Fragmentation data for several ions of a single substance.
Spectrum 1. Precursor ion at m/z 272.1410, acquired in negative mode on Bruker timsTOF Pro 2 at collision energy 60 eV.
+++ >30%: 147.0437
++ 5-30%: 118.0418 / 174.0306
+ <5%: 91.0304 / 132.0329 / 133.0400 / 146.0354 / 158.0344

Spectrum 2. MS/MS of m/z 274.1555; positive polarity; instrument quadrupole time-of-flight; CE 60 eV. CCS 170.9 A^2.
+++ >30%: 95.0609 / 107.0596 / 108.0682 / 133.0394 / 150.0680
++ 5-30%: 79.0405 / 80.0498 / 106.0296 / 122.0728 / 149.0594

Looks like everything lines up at 273.1483 from 272.1410 as [M-H]-; 273.1482 from 274.1555 as [M+H]+ neutral.
1. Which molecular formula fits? C15H19N3O2
2. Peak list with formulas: from the [M-H]- precursor, 174.0306 C8H4N3O2-, 133.0400 C7H5N2O-, 132.0329 C7H4N2O-, 118.0418 C6H4N3-
3. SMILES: O=C(Nc1ccc2[nH]c(=O)[nH]c2c1)C1CCCCCC1
